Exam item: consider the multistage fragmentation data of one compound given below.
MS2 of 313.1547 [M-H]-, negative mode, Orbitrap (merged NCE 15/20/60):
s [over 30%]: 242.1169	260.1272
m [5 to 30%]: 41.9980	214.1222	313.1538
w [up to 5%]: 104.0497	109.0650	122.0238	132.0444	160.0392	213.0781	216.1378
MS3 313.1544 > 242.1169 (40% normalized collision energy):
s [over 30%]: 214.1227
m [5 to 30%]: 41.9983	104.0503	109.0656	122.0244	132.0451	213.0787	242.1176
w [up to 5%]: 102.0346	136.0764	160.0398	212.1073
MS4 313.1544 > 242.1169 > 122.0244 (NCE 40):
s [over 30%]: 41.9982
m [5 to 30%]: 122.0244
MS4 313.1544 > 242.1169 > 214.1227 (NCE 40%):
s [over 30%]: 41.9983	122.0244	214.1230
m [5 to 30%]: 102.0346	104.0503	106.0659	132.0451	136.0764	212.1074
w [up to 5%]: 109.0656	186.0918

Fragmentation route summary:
C18H21N2O3- -(C3H5NO)-> C15H16NO2- -(CO)-> C14H16NO-
1. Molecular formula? C18H22N2O3
2. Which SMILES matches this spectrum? O=C(C1CCCCC1C(=O)O)N(CCC#N)Cc1ccccc1
